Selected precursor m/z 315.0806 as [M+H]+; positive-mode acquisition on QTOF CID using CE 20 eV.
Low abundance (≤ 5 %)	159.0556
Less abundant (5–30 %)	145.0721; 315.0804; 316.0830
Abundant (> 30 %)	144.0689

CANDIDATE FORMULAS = C16H14N2O3S (+2.6 ppm), C13H12F6O2 (-2.6 ppm), C12H14N2O8 (-5.4 ppm), C8H19ClN6OS2 (-5.4 ppm); 68 CHNOPSFCl formulas within 10 ppm
FORMULA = C16H14N2O3S
SMILES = COc1cccc(S(=O)(=O)Nc2cccc3cccnc23)c1
